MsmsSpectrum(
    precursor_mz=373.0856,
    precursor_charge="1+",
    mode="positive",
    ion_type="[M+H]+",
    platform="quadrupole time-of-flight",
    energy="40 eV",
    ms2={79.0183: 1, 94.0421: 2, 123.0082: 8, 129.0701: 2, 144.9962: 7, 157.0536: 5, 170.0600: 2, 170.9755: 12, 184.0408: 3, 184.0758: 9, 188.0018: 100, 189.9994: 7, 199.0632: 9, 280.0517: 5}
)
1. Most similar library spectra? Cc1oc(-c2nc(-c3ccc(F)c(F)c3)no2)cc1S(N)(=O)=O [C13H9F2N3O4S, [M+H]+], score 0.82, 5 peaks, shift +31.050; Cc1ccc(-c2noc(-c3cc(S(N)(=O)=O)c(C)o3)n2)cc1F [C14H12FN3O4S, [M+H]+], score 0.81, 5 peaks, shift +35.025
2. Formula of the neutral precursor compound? C18H16N2O5S
3. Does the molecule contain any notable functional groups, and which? amide; sulfonamide; benzene ring; furan
4. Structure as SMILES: Cc1oc(C(=O)Nc2ccc(Oc3ccccc3)cc2)cc1S(N)(=O)=O
